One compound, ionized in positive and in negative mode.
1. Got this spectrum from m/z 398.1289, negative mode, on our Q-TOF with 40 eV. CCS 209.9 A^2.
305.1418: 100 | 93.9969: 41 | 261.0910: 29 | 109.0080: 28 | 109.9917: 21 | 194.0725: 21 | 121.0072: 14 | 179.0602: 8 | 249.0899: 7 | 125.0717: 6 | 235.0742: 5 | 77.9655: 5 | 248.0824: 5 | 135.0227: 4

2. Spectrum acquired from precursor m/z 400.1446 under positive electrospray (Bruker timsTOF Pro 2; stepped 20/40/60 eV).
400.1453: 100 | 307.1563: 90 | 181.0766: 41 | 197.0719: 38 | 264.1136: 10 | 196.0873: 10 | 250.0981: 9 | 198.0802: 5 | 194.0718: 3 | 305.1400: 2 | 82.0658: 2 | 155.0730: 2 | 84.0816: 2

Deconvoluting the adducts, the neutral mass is 399.1362 from 398.1289 as [M-H]-, 399.1373 from 400.1446 as [M+H]+.
- Formula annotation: C19H21N5O3S
- Assign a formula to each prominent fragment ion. from the [M-H]- precursor, 305.1418 C18H17N4O-; 194.0725 C12H8N3-; 121.0072 C2H5N2O2S-; 109.0080 CH5N2O2S-; 93.9969 CH4NO2S-
- Structure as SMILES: c1(-c2ccccc2)ccc(-c2noc(C3CCN(S(=O)(=O)NC)CC3)n2)cn1
